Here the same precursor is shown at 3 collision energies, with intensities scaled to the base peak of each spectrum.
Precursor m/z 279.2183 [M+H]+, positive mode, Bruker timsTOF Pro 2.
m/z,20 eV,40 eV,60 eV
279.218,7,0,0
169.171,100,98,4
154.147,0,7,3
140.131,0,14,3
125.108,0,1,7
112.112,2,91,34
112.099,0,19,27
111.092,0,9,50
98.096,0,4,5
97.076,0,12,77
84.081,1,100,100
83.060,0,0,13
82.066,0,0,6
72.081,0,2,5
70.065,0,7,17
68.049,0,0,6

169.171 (C10H21N2+) rules the low-energy spectrum, and 84.081 (C5H10N+) rules the high-energy one.
- Which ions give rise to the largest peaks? 169.171 C10H21N2+; 140.131 C8H16N2+; 112.112 C7H14N+; 112.099 C6H12N2+; 111.092 C6H11N2+; 97.076 C5H9N2+; 84.081 C5H10N+; 83.060 C4H7N2+
- State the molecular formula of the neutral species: C15H26N4O
- Please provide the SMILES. C(C(C)C)N1CCN(C(C)c2nc(C3CC3)no2)CC1
